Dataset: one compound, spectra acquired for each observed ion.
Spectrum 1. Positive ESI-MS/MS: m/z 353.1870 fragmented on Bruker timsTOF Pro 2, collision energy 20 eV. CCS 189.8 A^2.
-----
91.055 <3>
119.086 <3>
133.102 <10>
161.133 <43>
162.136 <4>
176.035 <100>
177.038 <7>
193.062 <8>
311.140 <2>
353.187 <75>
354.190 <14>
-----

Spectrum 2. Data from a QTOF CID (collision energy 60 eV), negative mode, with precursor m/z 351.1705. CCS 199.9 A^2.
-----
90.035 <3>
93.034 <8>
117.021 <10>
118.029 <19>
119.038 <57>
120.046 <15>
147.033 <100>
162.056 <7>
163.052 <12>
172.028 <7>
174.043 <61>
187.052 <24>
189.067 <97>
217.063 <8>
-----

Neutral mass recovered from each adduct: 352.1797 from 353.1870 as [M+H]+; 352.1778 from 351.1705 as [M-H]-.
Q: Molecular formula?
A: C21H24N2O3
Q: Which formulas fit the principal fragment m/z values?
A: from the [M-H]- precursor, 189.067 C10H9N2O2-, 187.052 C10H7N2O2-, 174.043 C9H6N2O2-, 147.033 C8H5NO2-, 119.038 C7H5NO-
Q: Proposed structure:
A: CC(Cc1ccc(C(C)C)cc1)NC(=O)c1ccc2c(c1)OCC(=O)N2
